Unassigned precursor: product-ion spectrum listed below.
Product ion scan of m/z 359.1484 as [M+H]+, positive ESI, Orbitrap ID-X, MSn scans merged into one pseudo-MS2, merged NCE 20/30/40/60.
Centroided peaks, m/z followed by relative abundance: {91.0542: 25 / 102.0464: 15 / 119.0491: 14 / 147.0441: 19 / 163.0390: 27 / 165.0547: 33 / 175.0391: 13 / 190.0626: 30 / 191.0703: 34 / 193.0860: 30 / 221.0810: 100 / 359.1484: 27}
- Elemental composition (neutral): C20H22O6
- Name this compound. MD2-IN-1
- Can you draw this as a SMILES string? COc1ccc(C(=O)C=Cc2cc(OC)c(OC)c(OC)c2)cc1OC
